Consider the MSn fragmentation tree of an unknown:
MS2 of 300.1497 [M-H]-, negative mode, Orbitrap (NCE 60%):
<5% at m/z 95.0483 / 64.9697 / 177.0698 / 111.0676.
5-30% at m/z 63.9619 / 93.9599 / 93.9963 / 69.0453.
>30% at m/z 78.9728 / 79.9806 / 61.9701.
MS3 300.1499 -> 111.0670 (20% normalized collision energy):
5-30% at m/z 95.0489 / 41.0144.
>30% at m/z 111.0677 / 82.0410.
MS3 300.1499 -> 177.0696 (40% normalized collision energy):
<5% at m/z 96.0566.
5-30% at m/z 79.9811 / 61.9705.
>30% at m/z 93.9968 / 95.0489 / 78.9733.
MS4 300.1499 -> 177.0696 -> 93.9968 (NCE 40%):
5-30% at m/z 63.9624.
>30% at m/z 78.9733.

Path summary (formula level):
C12H22N5O2S- -(C8H15NO2S)-> C4H7N4-
C12H22N5O2S- -(C6H9N3)-> C6H13N2O2S- -(C5H9N)-> CH4NO2S-
FORMULA: C12H23N5O2S
SMILES: C1CCCC(CS(N)(=O)=O)N1Cc1nnc(C)n1CC
